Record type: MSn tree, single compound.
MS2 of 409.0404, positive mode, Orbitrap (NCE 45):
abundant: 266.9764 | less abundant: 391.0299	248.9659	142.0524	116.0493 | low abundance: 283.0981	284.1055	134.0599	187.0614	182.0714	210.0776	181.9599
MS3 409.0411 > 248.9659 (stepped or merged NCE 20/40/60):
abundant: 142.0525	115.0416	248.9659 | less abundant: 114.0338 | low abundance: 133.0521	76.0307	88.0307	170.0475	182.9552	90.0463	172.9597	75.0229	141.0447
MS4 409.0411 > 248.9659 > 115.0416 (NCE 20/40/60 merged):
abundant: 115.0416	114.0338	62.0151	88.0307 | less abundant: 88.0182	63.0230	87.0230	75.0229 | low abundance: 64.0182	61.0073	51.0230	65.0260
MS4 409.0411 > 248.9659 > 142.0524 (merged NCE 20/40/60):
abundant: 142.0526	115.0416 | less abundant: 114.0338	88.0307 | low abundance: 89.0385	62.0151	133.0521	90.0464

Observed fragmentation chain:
C18H14BrN6O+ -(C8H8N4)-> C10H6BrN2O+ -(CBrO)-> C9H6N2+
Q: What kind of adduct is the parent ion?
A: [M+H]+
Q: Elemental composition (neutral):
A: C18H13BrN6O
Q: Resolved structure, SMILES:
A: O=C(Nc1cn[nH]c1-c1ccccn1)c1ccn(-c2ccc(Br)cc2)n1
